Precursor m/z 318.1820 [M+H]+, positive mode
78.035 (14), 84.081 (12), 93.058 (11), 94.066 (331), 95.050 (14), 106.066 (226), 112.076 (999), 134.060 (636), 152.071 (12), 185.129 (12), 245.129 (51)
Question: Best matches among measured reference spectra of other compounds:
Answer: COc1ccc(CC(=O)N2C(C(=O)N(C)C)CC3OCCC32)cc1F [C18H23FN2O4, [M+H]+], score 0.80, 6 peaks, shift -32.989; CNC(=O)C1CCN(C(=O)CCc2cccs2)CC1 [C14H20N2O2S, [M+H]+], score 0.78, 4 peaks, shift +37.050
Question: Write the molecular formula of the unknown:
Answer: C17H23N3O3
Question: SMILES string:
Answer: CN(C)C(=O)C1CC2OCCC2N1C(=O)CCc1cccnc1
Question: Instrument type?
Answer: Bruker timsTOF Pro 2
Question: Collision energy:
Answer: 40 eV
Question: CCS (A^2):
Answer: 169.8
